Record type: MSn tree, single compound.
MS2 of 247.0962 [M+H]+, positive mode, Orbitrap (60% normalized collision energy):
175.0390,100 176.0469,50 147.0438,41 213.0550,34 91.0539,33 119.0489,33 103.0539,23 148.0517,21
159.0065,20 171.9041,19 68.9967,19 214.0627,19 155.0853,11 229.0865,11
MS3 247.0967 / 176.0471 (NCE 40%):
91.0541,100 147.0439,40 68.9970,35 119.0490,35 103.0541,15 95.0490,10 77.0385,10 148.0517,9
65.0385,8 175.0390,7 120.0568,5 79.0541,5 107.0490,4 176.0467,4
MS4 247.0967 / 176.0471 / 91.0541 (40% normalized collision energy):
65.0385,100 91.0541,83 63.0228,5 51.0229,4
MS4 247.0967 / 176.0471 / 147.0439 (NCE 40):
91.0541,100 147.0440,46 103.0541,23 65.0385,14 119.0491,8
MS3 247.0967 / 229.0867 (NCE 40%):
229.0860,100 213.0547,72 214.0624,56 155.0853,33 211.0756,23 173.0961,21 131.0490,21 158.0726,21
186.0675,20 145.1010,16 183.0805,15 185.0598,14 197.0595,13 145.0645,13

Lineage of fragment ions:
C14H15O4+, minus C4H7O gives C10H8O3+, minus CHO gives C9H7O2+
C14H15O4+, minus H2O gives C14H13O3+
- What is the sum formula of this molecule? C14H14O4
- SMILES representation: CC(C)(O)C1Cc2cc3ccc(=O)oc3cc2O1
- State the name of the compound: Nodakenetin
